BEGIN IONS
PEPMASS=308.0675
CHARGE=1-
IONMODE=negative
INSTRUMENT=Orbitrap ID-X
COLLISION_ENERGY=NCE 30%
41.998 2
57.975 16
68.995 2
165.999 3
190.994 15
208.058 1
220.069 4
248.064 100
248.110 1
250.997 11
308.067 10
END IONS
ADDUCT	[M-H]-
NEUTRAL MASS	309.0759
FORMULA	C11H14F3N3O2S
FRAGMENTS	248.064 C9H9F3N3O2-, 57.975 CNS-
SMILES	C1(=O)N2CCSC2=NC1(NC(=O)C(C)(C)C)C(F)(F)F
